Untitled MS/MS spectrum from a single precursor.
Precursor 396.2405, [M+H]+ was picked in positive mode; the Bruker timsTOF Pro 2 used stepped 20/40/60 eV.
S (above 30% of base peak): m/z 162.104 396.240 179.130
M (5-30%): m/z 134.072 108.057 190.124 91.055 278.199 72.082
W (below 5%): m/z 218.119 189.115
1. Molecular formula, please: C22H29N5O2
2. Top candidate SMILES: C(CC)C(NC(=O)Cc1ccccc1)C(=O)NC1CCCN(c2ncccn2)C1
